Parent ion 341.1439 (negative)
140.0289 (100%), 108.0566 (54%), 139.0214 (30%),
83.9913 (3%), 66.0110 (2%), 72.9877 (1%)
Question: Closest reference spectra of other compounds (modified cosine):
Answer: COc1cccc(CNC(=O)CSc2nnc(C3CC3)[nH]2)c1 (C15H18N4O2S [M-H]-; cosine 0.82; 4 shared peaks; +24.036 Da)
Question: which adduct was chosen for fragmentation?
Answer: [M-H]-
Question: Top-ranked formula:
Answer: C18H22N4OS
Question: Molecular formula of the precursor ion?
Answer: C18H21N4OS-
Question: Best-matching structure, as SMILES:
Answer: Cc1cc(C)c(N2CCC(Sc3nnc(C4CC4)[nH]3)C2=O)c(C)c1
Question: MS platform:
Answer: Bruker timsTOF Pro 2
Question: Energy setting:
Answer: 60 eV
Question: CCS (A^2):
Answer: 187.3
